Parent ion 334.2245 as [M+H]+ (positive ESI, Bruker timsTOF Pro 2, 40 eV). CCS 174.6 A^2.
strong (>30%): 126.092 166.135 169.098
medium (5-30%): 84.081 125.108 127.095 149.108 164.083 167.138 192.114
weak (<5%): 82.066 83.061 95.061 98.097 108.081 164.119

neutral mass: 333.2165
precursor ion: C17H28N5O2+
fragments: 192.114 C10H14N3O+; 169.098 C8H13N2O2+; 166.135 C9H16N3+; 164.083 C8H10N3O+; 149.108 C9H13N2+; 126.092 C7H12NO+; 125.108 C7H13N2+; 84.081 C5H10N+
diagnostic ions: 84.081 = tetrahydropyridinium (piperidine type)
formula: C17H27N5O2
rdbe: 7
smiles: CC(CN1CCCC1=O)NC(=O)N1CCC(c2cncn2C)CC1
